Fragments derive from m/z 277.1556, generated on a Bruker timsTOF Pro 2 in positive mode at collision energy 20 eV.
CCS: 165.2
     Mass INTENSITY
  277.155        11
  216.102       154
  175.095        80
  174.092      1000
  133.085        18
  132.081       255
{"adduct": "[M+H]+", "candidate_formulas": "C12H21FN2O4 (-0.8 ppm), C15H20N2O3 (+3.4 ppm), C10H21ClN6O (+6.5 ppm), C9H21N6O2P (+7.1 ppm), C15H23ClF2 (+9.7 ppm); 15 CHNOPSFCl formulas within 10 ppm", "formula": "C15H20N2O3", "precursor_ion": "C15H21N2O3+", "fragments": "216.102 C13H14NO2+, 174.092 C11H12NO+, 132.081 C9H10N+", "rdbe": "7", "smiles": "CC(=O)N1CCc2ccccc2C1CC(=O)NCCO"}
